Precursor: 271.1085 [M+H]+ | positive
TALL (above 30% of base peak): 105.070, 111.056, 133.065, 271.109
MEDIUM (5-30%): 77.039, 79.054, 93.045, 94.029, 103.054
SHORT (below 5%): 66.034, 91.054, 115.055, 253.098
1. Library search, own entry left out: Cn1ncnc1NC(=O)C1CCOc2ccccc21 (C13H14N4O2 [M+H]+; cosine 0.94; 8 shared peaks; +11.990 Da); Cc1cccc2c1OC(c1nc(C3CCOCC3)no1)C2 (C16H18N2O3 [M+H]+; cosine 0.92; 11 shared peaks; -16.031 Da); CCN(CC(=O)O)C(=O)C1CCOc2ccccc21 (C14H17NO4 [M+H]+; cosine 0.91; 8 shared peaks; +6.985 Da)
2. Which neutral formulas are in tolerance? C15H14N2O3 (+2.9 ppm), C11H20ClFO4 (-8.1 ppm), C10H20F2N2S2 (-8.8 ppm); 28 CHNOPSFCl formulas within 10 ppm
3. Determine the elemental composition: C15H14N2O3
4. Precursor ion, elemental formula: C15H15N2O3+
5. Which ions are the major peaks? 133.065 C9H9O+, 111.056 C5H7N2O+, 105.070 C8H9+, 79.054 C6H7+, 77.039 C6H5+
6. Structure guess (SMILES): O=C(Nc1ncccc1O)C1CCOc2ccccc21
7. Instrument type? Bruker timsTOF Pro 2
8. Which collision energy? 20/40/60 eV combined
9. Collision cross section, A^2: 159.5
